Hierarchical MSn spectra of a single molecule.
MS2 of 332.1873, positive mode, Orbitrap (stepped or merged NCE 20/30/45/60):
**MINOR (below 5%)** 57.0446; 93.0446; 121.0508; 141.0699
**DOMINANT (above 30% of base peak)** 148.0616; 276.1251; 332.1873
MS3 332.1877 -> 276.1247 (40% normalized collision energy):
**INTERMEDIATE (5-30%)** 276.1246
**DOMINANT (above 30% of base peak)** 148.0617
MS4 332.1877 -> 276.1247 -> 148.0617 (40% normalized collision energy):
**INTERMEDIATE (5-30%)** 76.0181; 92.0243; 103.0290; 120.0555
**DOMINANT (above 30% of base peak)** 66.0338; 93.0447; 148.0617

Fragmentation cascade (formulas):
C20H22N5+ -(C4H8)-> C16H14N5+ -(C10H8)-> C6H6N5+
Which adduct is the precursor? [M+H]+
Deduce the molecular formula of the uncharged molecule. C20H21N5
Chemical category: Benzenoids > Naphthalenes
Connectivity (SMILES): CC(C)(C)n1nc(Cc2cccc3ccccc23)c2c(N)ncnc21
